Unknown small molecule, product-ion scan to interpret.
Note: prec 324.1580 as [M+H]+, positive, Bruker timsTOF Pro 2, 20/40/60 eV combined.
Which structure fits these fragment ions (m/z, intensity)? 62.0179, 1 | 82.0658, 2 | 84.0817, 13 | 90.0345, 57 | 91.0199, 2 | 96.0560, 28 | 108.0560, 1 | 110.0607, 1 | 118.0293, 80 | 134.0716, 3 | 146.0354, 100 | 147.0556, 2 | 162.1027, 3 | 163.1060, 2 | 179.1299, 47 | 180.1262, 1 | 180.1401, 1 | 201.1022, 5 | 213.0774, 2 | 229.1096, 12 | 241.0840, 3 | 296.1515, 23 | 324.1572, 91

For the [M+H]+ case the neutral comes to 324.1580 - 1.0073 = 323.1507 Da.
33 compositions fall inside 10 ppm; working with C16H17N7O (+3.9 ppm; RDBE 12).
Fragment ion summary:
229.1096 C12H13N4O+, loss of C4H5N3
179.1299 C9H15N4+, loss of C7H3N3O
162.1027 C9H12N3+, loss of C7H6N4O
146.0354 C7H4N3O+, loss of C9H14N4
96.0560 C4H6N3+, loss of C12H12N4O
90.0345 C6H4N+, loss of C10H14N6O
84.0817 C5H10N+, loss of C11H8N6O; tetrahydropyridinium (piperidine type)
Substructures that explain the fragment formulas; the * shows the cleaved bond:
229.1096 *C1CCN(C(=O)c2ccc3[nH]nnc3c2)CC1
179.1299 *N1CCC(Nc2cccnn2)CC1
162.1027 *CCC(CC*)Nc1cccnn1
146.0354 *C(=O)c1ccc2[nH]nnc2c1
The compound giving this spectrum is N-[1-(1H-1,2,3-benzotriazole-5-carbonyl)piperidin-4-yl]pyridazin-3-amine, C16H17N7O, SMILES O=C(c1ccc2[nH]nnc2c1)N1CCC(Nc2cccnn2)CC1.
